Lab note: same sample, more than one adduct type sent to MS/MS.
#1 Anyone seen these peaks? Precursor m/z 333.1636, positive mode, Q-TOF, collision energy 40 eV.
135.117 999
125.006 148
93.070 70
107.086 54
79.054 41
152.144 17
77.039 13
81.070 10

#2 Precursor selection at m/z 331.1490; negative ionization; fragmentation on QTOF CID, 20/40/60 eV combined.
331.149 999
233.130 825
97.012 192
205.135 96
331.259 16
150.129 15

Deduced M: 332.1563 from 333.1636 as [M+H]+, 332.1563 from 331.1490 as [M-H]-.
formula	C18H24N2O2S
fragments	from the [M+H]+ precursor, 135.117 C10H15+; 125.006 C6H5OS+; 107.086 C8H11+; 93.070 C7H9+; 79.054 C6H7+
smiles	Cc1ccc(C(=O)NCC(=O)NC23CC4CC(CC(C4)C2)C3)s1
